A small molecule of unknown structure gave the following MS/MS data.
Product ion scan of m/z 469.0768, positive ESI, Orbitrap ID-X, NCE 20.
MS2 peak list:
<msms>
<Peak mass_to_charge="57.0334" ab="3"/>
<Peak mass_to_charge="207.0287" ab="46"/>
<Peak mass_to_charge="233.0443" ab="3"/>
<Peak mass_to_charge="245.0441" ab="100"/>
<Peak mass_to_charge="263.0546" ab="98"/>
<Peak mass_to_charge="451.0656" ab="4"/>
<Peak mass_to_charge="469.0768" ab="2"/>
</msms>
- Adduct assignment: [M+H]+
- Elemental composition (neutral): C23H16O11
- Class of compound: Organoheterocyclic compounds > Benzopyrans > 1-benzopyrans
- Functional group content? carboxylic acid; alcohol; benzene ring
- Identify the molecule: cromolyn
- Enter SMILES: O=C(O)c1cc(=O)c2c(OCC(O)COc3cccc4oc(C(=O)O)cc(=O)c34)cccc2o1
